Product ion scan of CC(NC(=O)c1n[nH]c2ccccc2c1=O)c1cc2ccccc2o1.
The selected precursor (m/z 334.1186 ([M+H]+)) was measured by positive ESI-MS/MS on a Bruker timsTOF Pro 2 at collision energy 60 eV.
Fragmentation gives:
#1 173.0346|3.2 <C9H5N2O2+>
#2 145.0653|56.8 <C10H9O+>
#3 145.0402|39.1 <C8H5N2O+>
#4 144.0573|2.4 <C8H6N3+>
#5 127.0549|17.3 <C10H7+>
#6 117.0707|87.0 <C9H9+>
#7 117.0451|11.5 <C7H5N2+>
#8 115.0548|100.0 <C9H7+>
#9 91.0551|41.8 <C7H7+>
#10 90.0348|15.3
#11 89.0391|3.7 <C7H5+>
